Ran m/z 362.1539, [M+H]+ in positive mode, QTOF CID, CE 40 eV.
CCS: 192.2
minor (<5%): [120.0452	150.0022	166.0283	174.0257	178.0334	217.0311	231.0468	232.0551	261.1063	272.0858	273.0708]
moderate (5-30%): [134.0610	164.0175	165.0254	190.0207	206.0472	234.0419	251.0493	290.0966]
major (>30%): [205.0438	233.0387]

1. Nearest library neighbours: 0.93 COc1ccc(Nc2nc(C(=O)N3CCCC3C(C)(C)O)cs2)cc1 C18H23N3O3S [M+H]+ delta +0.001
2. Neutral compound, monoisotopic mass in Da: 361.1460
3. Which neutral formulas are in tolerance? C18H23N3O3S (+1.7 ppm), C11H28N3O6PS (+8.3 ppm), C13H27ClF2N3O2P (-8.7 ppm); 77 CHNOPSFCl formulas within 10 ppm
4. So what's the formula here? C18H23N3O3S
5. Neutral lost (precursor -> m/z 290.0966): C4H8O
6. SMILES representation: CC1(C)COC(C)CN1C(=O)c1csc(Nc2ccc(OC)cc2)n1
